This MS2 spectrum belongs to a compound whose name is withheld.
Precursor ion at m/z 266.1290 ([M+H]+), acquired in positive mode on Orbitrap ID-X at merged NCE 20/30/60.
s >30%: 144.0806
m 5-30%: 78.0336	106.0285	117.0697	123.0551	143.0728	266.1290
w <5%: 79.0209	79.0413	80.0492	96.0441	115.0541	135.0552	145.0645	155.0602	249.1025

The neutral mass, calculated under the [M+H]+ assumption, is 266.1290 - 1.0073 = 265.1217 Da.
5 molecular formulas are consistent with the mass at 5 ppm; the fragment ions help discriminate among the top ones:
C8H17ClFN7 -0.3 ppm, 79%
C16H15N3O +0.8 ppm, 98%
C8H16F5N3O +1.4 ppm, 0%
C8H19N5O3S +3.3 ppm, 9%
C13H16FN3O2 -3.5 ppm, 97%
Tied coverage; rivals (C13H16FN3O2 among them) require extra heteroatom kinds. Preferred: C16H15N3O, +0.8 ppm, RDBE 11.
The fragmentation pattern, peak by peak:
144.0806 C10H10N+, loss of C6H6N2O
143.0728 C10H9N+, loss of C6H7N2O
135.0552 C7H7N2O+, loss of C9H9N
123.0551 C6H7N2O+, loss of C10H9N
106.0285 C6H4NO+, loss of C10H12N2
80.0492 C5H6N+, loss of C11H10N2O
78.0336 C5H4N+, loss of C11H12N2O
Class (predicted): Indoles and derivatives / Indoles
Taken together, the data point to Nicotredole (C16H15N3O; O=C(NCCc1c[nH]c2ccccc12)c1cccnc1).
